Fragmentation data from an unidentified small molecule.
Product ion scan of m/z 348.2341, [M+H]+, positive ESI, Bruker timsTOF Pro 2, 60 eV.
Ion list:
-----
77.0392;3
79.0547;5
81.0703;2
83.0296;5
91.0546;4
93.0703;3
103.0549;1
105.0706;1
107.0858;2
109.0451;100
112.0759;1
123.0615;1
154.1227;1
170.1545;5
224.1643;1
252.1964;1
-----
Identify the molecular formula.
C21H30FNO2
Annotation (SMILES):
CC(CCc1ccccc1F)C(=O)N1CCC2(CCC(O)CC2)CC1
